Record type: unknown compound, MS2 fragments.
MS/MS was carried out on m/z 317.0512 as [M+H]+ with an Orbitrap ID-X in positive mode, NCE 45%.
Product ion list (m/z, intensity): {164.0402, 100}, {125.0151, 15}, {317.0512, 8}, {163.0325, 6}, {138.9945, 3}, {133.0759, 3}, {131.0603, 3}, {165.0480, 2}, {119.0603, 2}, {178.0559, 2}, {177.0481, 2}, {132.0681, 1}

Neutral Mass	316.0437
Precursor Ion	C16H14ClN2OS+
Fragments	164.0402 C8H8N2S+, 163.0325 C8H7N2S+, 138.9945 C7H4ClO+, 133.0759 C8H9N2+, 125.0151 C7H6Cl+
Diagnostic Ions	125.0151 = chlorobenzyl
Formula	C16H13ClN2OS
Rdbe	11
Groups	ketone, thioether, benzene ring, imidazole, aryl chloride
Smiles	Cn1c(SCC(=O)c2ccc(Cl)cc2)nc2ccccc21
